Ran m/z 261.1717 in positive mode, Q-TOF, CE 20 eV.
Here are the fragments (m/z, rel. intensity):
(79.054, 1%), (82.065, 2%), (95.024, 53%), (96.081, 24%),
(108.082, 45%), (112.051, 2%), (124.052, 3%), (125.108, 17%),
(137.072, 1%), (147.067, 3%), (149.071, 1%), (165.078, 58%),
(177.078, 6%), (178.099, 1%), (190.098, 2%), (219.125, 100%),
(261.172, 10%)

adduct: [M+H]+
formula: C14H20N4O
groups: amide; nitrile; pyrazole
smiles: CC(C)n1nccc1C(=O)N(CCC#N)CC1CC1
name: N-(2-cyanoethyl)-N-(cyclopropylmethyl)-1-(propan-2-yl)-1H-pyrazole-5-carboxamide
